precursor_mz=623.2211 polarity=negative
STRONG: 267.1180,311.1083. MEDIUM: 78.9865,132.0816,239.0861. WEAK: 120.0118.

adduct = [2M-H]-
neutral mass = 312.1144
formula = C14H20N2O4S
smiles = Cc1ccccc1C(C(=O)O)N1CCN(S(C)(=O)=O)CC1
instrument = Bruker timsTOF Pro 2
collision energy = 20/40/60 eV combined
ccs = 244.0
